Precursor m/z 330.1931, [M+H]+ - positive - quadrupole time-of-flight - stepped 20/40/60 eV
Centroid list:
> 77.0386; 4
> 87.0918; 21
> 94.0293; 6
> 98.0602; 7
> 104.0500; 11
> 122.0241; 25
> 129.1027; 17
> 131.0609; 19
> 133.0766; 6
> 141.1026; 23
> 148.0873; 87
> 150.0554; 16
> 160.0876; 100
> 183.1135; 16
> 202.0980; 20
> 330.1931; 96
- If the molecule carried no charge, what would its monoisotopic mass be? 329.1852
- Propose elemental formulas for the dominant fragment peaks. 160.0876 C9H10N3+; 148.0873 C8H10N3+; 122.0241 C6H4NO2+
- formula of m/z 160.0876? C9H10N3+
- State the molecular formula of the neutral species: C17H23N5O2
- Best-matching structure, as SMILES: c1(C)cc(C)nc(NCCC(=O)N2CCN(C(C)=O)CC2)c1C#N
- Compound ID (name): 2-{[3-(4-acetylpiperazin-1-yl)-3-oxopropyl]amino}-4,6-dimethylpyridine-3-carbonitrile
